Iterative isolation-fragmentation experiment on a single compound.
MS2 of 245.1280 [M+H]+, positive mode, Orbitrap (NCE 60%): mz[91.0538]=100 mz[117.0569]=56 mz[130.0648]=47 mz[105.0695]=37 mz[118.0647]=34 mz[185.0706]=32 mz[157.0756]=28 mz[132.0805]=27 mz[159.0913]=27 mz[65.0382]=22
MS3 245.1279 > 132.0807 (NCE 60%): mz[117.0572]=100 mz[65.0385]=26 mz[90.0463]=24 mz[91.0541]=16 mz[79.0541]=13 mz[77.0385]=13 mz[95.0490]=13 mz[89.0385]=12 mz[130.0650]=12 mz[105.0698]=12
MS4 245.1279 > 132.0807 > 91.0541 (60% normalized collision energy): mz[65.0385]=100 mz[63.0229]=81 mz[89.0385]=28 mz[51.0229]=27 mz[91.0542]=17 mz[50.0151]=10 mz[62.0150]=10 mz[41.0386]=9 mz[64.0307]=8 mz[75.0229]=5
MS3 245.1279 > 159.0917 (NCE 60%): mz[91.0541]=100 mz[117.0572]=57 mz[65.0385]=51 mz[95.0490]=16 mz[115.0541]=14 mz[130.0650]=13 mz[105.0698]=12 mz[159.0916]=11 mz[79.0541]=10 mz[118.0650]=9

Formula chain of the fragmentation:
C14H17N2O2+ -(C4H6O2)-> C10H11N2+
formula: C14H16N2O2
smiles: c1(C(C)C)c(C(=O)O)cnn1-c1ccccc1C
